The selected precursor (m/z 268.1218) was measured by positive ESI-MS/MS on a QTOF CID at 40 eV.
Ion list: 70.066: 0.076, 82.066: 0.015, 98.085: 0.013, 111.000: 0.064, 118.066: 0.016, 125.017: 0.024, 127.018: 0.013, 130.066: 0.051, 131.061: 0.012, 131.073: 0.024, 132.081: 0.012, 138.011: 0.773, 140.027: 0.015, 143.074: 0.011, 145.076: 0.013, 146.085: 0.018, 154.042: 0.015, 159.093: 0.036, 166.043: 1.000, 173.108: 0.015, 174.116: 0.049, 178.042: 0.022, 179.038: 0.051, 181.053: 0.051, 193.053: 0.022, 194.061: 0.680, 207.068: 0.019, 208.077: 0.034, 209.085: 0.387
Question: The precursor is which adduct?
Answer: [M+H]+
Question: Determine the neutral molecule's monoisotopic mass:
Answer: 267.1138
Question: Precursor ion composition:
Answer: C13H19ClN3O+
Question: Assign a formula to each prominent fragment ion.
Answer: 209.085 C11H14ClN2+; 166.043 C9H9ClN+; 138.011 C7H5ClN+
Question: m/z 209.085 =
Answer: C11H14ClN2+
Question: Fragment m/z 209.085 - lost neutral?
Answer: C2H5NO
Question: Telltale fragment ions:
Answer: 125.017 = chlorobenzyl
Question: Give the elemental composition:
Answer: C13H18ClN3O
Question: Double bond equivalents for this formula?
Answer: 6
Question: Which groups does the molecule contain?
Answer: amide; tertiary amine; aniline nitrogen; benzene ring; piperazine; aryl chloride
Question: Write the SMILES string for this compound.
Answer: NC(=O)CCN1CCN(c2ccccc2Cl)CC1
Question: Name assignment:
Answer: 3-[4-(2-chlorophenyl)piperazin-1-yl]propanamide
